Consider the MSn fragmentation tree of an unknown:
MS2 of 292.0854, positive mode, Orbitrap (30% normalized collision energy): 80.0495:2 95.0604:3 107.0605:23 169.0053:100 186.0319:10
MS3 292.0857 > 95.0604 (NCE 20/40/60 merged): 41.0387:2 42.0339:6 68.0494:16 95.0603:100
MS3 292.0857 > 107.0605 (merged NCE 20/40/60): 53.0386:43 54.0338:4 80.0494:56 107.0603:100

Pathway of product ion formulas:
C14H15ClN3O2+ -(C9H8ClNO2)-> C5H7N2+
C14H15ClN3O2+ -(C8H8ClNO2)-> C6H7N2+
1. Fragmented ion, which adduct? [M+H]+
2. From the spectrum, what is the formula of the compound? C14H14ClN3O2
3. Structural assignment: COc1cc(Cl)ccc1C(=O)N1CCc2nc[nH]c2C1
4. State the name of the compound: 5-(4-CHLORO-2-METHOXYBENZOYL)-4,5,6,7-TETRAHYDRO-1H-IMIDAZO[4,5-C]PYRIDINE
